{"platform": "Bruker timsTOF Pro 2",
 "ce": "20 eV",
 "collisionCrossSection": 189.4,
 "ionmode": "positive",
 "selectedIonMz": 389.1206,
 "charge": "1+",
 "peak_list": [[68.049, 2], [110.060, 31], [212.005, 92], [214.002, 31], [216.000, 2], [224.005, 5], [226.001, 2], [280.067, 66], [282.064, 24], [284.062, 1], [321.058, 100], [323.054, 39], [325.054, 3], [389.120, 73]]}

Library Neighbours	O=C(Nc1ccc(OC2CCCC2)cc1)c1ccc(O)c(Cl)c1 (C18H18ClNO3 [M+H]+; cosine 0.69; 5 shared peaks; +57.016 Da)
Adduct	[M+H]+
Formula	C19H21ClN4OS
Precursor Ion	C19H22ClN4OS+
Fragments	321.058 C14H14ClN4OS+, 280.067 C13H15ClN3S+, 224.005 C9H7ClN3S+, 212.005 C8H7ClN3S+, 110.060 C6H8NO+
Rdbe	11
Groups	thioether, benzene ring, aryl chloride
Smiles	Cc1noc(C)c1CSc1nnc(-c2ccccc2Cl)n1C1CCCC1
